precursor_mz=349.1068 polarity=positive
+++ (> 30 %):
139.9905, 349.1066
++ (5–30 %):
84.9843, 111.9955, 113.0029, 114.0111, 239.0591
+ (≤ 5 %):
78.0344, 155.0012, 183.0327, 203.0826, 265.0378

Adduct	[M+H]+
Neutral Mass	348.0989
Formula	C16H17ClN4O3
Precursor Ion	C16H18ClN4O3+
Fragments	239.0591 C11H12ClN2O2+; 139.9905 C6H3ClNO+; 114.0111 C5H5ClN+; 111.9955 C5H3ClN+
Smiles	CC1OCCN(C(=O)c2ccncc2Cl)C1c1nc(C2CC2)no1
Instrument	Bruker timsTOF Pro 2
Collision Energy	20/40/60 eV combined
Ccs	176.6
